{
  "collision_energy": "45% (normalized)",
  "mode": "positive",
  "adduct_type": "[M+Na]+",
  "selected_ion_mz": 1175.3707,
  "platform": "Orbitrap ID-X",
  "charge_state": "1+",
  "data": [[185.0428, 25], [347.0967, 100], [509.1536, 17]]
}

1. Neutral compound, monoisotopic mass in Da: 1152.3803
2. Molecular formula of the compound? C42H72O36
3. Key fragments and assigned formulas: 185.0428 C6H10NaO5+
4. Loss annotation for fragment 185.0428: C36H62O31
5. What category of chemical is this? Organooxygen compounds
6. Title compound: 1-Kestoheptaose
7. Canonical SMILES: OCC1OC(OC2(COC3(COC4(COC5(COC6(COC7(CO)OC(CO)C(O)C7O)OC(CO)C(O)C6O)OC(CO)C(O)C5O)OC(CO)C(O)C4O)OC(CO)C(O)C3O)OC(CO)C(O)C2O)C(O)C(O)C1O
